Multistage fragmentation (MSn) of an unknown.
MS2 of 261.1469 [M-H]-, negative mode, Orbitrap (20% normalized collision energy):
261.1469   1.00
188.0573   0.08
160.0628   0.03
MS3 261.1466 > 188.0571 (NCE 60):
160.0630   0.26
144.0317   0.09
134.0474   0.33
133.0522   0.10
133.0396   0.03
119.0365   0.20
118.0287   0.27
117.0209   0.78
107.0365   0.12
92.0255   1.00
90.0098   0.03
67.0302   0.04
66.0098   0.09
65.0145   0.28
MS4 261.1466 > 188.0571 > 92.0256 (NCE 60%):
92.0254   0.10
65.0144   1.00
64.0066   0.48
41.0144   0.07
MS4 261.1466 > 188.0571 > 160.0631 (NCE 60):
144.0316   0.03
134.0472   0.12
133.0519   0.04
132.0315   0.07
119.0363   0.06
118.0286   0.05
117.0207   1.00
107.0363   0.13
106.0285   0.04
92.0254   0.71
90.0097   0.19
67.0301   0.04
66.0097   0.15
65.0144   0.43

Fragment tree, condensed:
C12H17N6O- -(C4H11N)-> C8H6N5O- -(CO)-> C7H6N5-
Q: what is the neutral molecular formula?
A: C12H18N6O
Q: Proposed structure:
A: C(C)(C)(C)NC(=O)C(C)Nc1ncnc2nc[nH]c12
Q: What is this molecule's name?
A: N-tert-butyl-2-[(7H-purin-6-yl)amino]propanamide
